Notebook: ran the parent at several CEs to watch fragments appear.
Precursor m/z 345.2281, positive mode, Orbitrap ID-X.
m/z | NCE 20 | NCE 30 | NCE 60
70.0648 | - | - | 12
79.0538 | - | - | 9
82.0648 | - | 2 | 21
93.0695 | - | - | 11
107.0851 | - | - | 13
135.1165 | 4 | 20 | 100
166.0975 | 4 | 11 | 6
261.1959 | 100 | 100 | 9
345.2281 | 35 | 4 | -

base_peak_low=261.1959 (C16H25N2O+); base_peak_high=135.1165 (C10H15+)
adduct: [M+H]+
formula: C19H28N4O2
smiles: Cc1nc(C2CCCN2CC(=O)NC2C3CC4CC(C3)CC2C4)no1
